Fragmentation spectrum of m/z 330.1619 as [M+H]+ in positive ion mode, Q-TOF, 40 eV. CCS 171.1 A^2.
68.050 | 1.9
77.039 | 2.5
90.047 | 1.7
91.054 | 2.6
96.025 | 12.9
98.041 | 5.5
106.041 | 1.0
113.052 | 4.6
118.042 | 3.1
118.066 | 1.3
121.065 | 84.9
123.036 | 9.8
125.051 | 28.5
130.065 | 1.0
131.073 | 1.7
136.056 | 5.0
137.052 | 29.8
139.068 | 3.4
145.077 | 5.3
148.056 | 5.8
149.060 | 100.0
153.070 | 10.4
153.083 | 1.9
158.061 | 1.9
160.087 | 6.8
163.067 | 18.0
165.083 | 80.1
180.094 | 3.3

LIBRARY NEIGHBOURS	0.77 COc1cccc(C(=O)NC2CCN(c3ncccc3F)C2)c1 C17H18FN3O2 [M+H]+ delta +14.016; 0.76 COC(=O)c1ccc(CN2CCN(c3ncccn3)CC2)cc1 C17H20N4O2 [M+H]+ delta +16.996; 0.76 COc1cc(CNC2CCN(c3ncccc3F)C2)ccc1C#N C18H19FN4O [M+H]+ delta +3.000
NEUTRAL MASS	329.1540
FORMULA	C18H20FN3O2
SMILES	COC(=O)c1ccc(CNC2CCN(c3ncccc3F)C2)cc1
